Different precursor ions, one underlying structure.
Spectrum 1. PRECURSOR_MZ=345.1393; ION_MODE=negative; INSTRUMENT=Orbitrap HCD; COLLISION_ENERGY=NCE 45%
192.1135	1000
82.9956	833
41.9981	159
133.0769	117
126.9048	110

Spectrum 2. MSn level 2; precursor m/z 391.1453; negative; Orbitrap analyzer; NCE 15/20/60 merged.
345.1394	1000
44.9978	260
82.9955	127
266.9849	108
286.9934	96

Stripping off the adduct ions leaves 346.1466 from 345.1393 as [M-H]-, 346.1471 from 391.1453 as [M+HCOO]-.
Formula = C17H22N4O2S
Fragments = from the [M-H]- precursor, 192.1135 C10H14N3O-, 133.0769 C8H9N2-, 82.9956 C4H3S-, 41.9981 CNO-
Smiles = O=C(CN1CCc2[nH]cnc2C12CCOCC2)NCc1cccs1
